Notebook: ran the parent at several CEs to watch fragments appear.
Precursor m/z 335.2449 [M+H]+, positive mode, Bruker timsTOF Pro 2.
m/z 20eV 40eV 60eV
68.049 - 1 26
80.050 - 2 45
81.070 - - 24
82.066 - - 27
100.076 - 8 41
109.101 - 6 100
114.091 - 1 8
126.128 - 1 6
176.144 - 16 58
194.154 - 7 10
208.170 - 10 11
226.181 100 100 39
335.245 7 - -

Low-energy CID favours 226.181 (C13H24NO2+), whereas high-energy CID favours 109.101 (C8H13+).
1. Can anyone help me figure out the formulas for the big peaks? 226.181 C13H24NO2+, 208.170 C13H22NO+, 176.144 C12H18N+, 109.101 C8H13+, 100.076 C5H10NO+, 82.066 C5H8N+, 81.070 C6H9+, 80.050 C5H6N+
2. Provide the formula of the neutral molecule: C18H30N4O2
3. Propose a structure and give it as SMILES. COC1CC(c2nnc3n2CCC3)N(CC2(O)CCC(C)CC2)C1
